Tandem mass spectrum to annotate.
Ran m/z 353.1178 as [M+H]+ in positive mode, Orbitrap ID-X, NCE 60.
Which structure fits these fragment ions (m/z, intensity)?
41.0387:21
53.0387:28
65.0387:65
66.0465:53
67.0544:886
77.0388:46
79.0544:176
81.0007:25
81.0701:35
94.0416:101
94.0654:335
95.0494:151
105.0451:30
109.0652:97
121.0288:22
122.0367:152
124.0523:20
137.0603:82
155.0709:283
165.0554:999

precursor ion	C16H21N2O5S+
fragments	122.0367 C7H6O2+; 79.0544 C6H7+; 67.0544 C5H7+
formula	C16H20N2O5S
smiles	COc1ccc(-c2nc(C3(S(C)(=O)=O)CCCC3)no2)cc1OC
